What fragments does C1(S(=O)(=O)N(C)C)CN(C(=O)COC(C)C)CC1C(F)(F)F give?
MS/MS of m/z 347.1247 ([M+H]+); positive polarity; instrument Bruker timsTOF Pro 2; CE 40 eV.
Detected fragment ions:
strong (>30%): 138.0529 [C5H7F3N+] 202.0150 [C5H7F3NO2S+]
medium (5-30%): 247.0733 [C7H14F3N2O2S+] 150.0530 [C6H7F3N+] 305.0785 [C9H16F3N2O4S+]
weak (<5%): 196.0586 98.0404 259.0728 [C8H14F3N2O2S+] 128.0711 [C6H10NO2+]
